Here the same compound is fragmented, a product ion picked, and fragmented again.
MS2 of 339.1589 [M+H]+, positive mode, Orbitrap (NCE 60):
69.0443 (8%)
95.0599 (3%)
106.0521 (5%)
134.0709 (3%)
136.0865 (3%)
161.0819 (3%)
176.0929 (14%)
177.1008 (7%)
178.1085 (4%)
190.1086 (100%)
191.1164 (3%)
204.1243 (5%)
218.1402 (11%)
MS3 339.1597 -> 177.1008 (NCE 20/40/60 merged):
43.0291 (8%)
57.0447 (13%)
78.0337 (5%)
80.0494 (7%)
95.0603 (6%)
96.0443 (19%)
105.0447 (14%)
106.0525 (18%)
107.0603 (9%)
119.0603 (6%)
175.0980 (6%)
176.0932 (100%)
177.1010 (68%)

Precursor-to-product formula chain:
C14H23N6O2S+ -(C6H12NO2S)-> C8H11N5+
Question: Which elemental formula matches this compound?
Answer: C14H22N6O2S
Question: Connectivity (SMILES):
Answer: CCS(=O)(=O)N1CCN(c2nnc(-c3cccn3C)n2C)CC1
